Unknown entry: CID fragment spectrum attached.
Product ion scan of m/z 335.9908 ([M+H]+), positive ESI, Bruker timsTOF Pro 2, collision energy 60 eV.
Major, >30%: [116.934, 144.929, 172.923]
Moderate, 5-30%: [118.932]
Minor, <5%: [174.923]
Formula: C11H14BrNO4S
Rdbe: 5
Smiles: c1c(C(=O)N2CCC(C)S(=O)(=O)CC2)coc1Br
